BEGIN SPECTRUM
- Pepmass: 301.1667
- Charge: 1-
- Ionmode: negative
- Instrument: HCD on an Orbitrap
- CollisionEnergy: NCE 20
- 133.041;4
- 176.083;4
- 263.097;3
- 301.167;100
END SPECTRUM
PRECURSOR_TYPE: [M-H]-
What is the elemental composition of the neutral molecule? C16H22N4O2
Output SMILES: O=C(CCC1CCNC1)NCCn1c(=O)[nH]c2ccccc21
